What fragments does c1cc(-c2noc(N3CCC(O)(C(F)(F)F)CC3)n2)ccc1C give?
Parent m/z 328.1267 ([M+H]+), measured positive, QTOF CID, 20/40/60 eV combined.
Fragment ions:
w 0-5%: [85.0455, 105.0515 [C5H7F2+], 125.0214 [C4H4F3O+], 153.0526 [C6H8F3O+]]
m 5-30%: [77.0205 [C3H3F2+], 95.0297 [C3H5F2O+], 115.0359 [C6H5F2+], 132.0624 [C6H8F2N+], 135.0421 [C6H6F3+], 152.0685 [C6H9F3N+], 328.1270 [C15H17F3N3O2+]]
s 30-100%: [196.0586]
Ion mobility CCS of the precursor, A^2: 175.2
